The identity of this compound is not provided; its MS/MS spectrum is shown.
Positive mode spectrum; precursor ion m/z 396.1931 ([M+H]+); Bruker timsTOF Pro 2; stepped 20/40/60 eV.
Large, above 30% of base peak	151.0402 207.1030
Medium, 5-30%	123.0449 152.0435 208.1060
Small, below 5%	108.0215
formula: C22H25N3O4
groups: amide; methoxy; benzene ring
smiles: COc1cc(C(=O)NCc2noc(-c3ccccc3C)n2)ccc1OCC(C)C
